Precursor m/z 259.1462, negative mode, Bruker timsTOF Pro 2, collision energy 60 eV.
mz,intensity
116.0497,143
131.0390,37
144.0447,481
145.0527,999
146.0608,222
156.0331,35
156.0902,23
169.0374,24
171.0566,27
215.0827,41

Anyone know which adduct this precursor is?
[M-H]-
State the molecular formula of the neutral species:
C15H20N2O2
Tentative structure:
CCC(CC)NC(=O)c1ccc2c(c1)CCC(=O)N2
